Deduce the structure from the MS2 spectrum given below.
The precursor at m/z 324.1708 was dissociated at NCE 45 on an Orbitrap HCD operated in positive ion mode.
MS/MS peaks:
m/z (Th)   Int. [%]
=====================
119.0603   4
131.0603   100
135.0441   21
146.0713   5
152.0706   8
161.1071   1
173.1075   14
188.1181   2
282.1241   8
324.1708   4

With [M+H]+ as the ion type, we get M = 324.1708 - 1.0073 = 323.1635.
Against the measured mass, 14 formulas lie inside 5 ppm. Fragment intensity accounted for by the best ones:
C19H21N3O2 +0.5 ppm, 100%
C12H21N9S -1.7 ppm, 83%
C9H19F2N9O2 +1.7 ppm, 20%
C16H22FN3O3 -3.1 ppm, 95%
C14H22ClN7 +3.1 ppm, 78%
Fragment-based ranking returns C19H21N3O2; error = +0.5 ppm, RDBE = 11.
Fragment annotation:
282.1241 C16H16N3O2+, loss of propene (C3H6)
173.1075 C11H13N2+, loss of C8H9NO2
152.0706 C8H10NO2+, loss of C11H12N2
146.0713 C8H8N3+, loss of C11H14O2
135.0441 C8H7O2+, loss of C11H15N3; methylenedioxybenzyl or methoxybenzoyl
131.0603 C8H7N2+, loss of C11H15NO2
119.0603 C7H7N2+, loss of C12H15NO2
For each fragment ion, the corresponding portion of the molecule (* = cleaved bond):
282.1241 *n1cnc2cc(CNC(=O)c3ccccc3OC)ccc21
173.1075 *Cc1ccc2c(c1)ncn2C(C)C
152.0706 *NC(=O)c1ccccc1OC
146.0713 *NCc1ccc2c(c1)ncn2*
Identity: 2-METHOXY-N-{[1-(PROPAN-2-YL)-1H-1,3-BENZODIAZOL-5-YL]METHYL}BENZAMIDE, C19H21N3O2, structure COc1ccccc1C(=O)NCc1ccc2c(c1)ncn2C(C)C.
